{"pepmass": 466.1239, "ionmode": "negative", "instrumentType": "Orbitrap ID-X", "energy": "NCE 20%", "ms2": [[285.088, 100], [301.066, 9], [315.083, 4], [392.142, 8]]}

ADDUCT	[M-H]-
NEUTRAL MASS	467.1315
FORMULA	C24H22FN3O4S
SMILES	c12nc(SCC(=O)NCc3ccc(F)cc3)n(CC3CCCO3)c(=O)c1oc1ccccc12
